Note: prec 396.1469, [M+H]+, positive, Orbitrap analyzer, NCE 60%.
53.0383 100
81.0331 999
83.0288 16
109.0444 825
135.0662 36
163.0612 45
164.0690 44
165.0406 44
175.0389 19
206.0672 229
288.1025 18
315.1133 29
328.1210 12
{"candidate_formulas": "C20H18FN5O3 (+0.6 ppm), C11H27ClFN5O5S (-2.3 ppm), C18H23FN3O4P (-3.5 ppm); 60 CHNOPSFCl formulas within 5 ppm", "formula": "C20H18FN5O3", "precursor_ion": "C20H19FN5O3+", "diagnostic_ions": "109.0444 = fluorobenzyl", "smiles": "Cn1c(=O)n(Cc2ccccc2F)c(=O)c2c1nc1n2CCN1Cc1ccco1"}
